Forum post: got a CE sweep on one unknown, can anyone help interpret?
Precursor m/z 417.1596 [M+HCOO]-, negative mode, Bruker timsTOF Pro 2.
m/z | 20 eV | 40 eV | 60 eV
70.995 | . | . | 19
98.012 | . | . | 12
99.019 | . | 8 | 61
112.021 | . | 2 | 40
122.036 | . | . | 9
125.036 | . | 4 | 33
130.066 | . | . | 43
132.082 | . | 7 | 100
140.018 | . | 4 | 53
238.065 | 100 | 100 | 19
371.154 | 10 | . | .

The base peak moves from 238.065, C10H12N3O2S-, at the lowest energy to 132.082, C9H10N-, at the highest.
Q: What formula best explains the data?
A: C19H24N4O2S
Q: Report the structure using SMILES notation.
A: Cc1nc(C)c(C(C)NC(=O)NCC(=O)N2CCCc3ccccc32)s1
